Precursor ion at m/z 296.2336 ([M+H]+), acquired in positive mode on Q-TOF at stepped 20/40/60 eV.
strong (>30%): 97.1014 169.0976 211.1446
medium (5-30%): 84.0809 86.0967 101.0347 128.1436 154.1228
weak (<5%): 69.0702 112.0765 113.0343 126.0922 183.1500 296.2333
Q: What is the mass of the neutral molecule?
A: 295.2260
Q: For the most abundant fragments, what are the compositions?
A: 211.1446 C11H19N2O2+; 169.0976 C8H13N2O2+; 97.1014 C7H13+
Q: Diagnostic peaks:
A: 84.0809 = tetrahydropyridinium (piperidine type)
Q: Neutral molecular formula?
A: C16H29N3O2
Q: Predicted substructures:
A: amide; urea; piperidine
Q: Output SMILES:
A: CC1CCC(N(C)C(=O)NCC(=O)N2CCCCC2)CC1
